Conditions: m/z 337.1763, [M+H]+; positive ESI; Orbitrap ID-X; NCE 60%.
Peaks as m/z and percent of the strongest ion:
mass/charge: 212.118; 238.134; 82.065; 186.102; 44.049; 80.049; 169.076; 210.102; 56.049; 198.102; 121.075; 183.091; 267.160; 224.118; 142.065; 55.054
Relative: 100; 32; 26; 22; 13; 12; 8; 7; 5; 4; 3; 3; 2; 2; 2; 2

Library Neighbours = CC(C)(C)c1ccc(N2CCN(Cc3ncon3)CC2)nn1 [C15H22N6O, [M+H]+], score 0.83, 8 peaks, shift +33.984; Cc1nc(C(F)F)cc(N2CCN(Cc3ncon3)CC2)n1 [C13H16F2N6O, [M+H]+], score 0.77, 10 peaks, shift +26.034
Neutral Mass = 336.1699
Formula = C18H20N6O
Smiles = Cc1ccccc1-c1ccc(N2CCN(Cc3nnco3)CC2)nn1
